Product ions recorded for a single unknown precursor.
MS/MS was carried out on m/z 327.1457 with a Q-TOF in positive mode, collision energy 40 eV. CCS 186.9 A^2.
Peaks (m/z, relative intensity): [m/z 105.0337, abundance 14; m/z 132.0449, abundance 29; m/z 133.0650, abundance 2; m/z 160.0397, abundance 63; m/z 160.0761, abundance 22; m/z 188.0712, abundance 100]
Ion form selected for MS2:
[M+H]+
If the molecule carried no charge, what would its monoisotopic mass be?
326.1379
What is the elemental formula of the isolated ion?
C17H19N4O3+
What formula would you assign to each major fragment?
188.0712 C11H10NO2+; 160.0761 C10H10NO+; 160.0397 C9H6NO2+; 132.0449 C8H6NO+
How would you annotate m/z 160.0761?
C10H10NO+
How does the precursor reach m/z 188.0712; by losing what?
C6H9N3O
Empirical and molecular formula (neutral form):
C17H18N4O3
rdbe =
11
Structural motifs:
amide, benzene ring, indole
Report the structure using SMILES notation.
CCOc1ccc2cc(C(=O)NCc3nnc(C4CC4)o3)[nH]c2c1
